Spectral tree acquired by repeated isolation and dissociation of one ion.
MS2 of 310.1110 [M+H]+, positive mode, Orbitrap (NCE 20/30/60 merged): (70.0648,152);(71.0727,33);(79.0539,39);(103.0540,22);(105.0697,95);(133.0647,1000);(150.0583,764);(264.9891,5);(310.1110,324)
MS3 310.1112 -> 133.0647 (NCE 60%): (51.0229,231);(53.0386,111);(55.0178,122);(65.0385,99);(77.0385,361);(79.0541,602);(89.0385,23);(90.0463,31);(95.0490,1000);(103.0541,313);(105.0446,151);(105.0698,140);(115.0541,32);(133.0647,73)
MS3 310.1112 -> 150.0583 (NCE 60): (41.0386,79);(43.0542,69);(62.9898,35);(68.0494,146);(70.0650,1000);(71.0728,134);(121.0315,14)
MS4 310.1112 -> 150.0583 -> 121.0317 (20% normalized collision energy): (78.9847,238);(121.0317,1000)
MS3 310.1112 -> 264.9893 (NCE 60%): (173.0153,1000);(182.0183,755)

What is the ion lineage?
C15H20NO4S+ -(C6H11NO3S)-> C9H9O+
C15H20NO4S+ -(C10H8O2)-> C5H12NO2S+ -(CH3N)-> C4H9O2S+
1. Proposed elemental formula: C15H19NO4S
2. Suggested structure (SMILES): CS(=O)(=O)C1CCN(C(=O)Cc2ccc3c(c2)CCO3)C1
